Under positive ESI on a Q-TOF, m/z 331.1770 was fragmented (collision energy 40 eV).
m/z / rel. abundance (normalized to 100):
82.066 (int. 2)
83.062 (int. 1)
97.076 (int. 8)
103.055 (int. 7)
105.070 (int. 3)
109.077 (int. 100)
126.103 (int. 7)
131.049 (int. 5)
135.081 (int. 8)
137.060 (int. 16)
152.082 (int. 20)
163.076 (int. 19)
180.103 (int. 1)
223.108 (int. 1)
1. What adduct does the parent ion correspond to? [M+H]+
2. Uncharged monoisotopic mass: 330.1692
3. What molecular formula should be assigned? C17H22N4O3
4. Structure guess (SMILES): COc1cccc2c1OCC(NC(=O)NCCc1ccnn1C)C2
